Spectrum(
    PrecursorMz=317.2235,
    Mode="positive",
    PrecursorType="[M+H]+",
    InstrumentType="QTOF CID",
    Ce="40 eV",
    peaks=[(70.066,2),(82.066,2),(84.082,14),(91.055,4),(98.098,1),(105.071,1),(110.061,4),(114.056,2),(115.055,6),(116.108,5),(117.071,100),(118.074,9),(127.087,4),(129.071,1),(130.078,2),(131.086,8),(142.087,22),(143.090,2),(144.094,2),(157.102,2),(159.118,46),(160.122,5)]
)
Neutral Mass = 316.2151
Precursor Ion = C19H29N2O2+
Fragments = 159.118 C12H15+, 142.087 C7H12NO2+, 131.086 C10H11+, 117.071 C9H9+, 84.082 C5H10N+
Diagnostic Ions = 91.055 = benzyl/tropylium, 84.082 = tetrahydropyridinium (piperidine type)
Formula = C19H28N2O2
Groups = methoxy; urea; benzene ring; piperidine
Smiles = COC1CCN(C(=O)NC2CC(C(C)C)c3ccccc32)CC1
